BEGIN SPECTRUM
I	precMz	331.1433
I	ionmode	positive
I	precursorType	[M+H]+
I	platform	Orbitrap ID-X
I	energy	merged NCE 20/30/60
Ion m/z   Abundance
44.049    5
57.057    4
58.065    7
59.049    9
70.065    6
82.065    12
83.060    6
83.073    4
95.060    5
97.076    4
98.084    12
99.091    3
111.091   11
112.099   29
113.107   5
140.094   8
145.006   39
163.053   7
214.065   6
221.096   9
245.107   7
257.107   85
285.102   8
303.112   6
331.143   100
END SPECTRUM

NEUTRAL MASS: 330.1362
FORMULA: C13H22N4O4S
SMILES: CCOCC(=O)N1CCCN(S(=O)(=O)c2cnn(C)c2)CC1
